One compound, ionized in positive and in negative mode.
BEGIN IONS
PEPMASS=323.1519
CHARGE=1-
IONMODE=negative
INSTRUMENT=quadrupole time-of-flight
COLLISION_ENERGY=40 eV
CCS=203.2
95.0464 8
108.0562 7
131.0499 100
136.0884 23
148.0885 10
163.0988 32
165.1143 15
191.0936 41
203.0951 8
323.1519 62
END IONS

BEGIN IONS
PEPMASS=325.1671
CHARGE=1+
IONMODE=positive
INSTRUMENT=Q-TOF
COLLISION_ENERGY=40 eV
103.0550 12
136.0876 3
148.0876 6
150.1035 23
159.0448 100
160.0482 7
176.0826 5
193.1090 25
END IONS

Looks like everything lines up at 324.1592 from 323.1519 as [M-H]-, 324.1598 from 325.1671 as [M+H]+ neutral.
FORMULA	C18H20N4O2
FRAGMENTS	from the [M+H]+ precursor, 193.1090 C9H13N4O+, 159.0448 C10H7O2+, 150.1035 C8H12N3+, 148.0876 C8H10N3+, 103.0550 C8H7+
SMILES	Cc1nc(C2CCCN(C(=O)c3cc4c(C)cccc4o3)C2)n[nH]1
